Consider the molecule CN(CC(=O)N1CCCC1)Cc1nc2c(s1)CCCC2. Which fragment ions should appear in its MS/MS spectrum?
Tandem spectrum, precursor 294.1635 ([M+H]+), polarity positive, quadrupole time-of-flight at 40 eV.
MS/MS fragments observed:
+++ [> 30 %]: [152.054]
++ [5–30 %]: [84.081,111.027]
+ [≤ 5 %]: [155.119]
